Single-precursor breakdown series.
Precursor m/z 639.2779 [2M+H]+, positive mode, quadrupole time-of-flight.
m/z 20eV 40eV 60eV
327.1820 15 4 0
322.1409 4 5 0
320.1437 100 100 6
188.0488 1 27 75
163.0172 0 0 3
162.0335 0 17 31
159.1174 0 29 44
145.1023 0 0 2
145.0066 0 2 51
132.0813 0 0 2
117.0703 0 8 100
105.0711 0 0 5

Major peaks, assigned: 188.0488 C6H10N3O2S+; 162.0335 C4H8N3O2S+; 159.1174 C12H15+; 145.0066 C4H5N2O2S+; 117.0703 C9H9+. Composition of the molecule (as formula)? C16H21N3O2S. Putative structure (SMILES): CC1CC(c2ccccc2)C(C)N1S(=O)(=O)c1cn(C)cn1.
